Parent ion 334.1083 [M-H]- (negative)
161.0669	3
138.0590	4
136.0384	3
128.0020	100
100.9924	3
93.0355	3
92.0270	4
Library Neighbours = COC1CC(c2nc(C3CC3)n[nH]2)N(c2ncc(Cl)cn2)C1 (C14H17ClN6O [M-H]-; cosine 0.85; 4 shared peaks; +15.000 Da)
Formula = C15H18ClN5O2
Smiles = OC1CC(c2nc(C3CC3)no2)CC1CNc1ncc(Cl)cn1
Instrument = Bruker timsTOF Pro 2
Collision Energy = 40 eV
Ccs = 186.9
